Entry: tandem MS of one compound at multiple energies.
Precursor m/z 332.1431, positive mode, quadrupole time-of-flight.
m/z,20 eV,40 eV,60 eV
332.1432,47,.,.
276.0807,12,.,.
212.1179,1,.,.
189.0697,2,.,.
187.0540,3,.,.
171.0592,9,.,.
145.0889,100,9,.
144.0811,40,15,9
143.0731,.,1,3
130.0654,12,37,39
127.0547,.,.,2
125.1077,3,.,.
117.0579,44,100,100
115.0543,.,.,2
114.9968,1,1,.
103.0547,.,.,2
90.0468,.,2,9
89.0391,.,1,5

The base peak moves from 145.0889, C10H11N+, at the lowest energy to 117.0579, C8H7N+, at the highest.
Question: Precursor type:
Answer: [M+H]+
Question: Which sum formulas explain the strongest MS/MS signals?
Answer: 276.0807 C13H14N3O2S+; 145.0889 C10H11N+; 144.0811 C10H10N+; 130.0654 C9H8N+; 117.0579 C8H7N+
Question: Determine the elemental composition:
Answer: C17H21N3O2S
Question: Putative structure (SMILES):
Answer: CCC(C)n1cnc(S(=O)(=O)N2CC3(CC3)c3ccccc32)c1
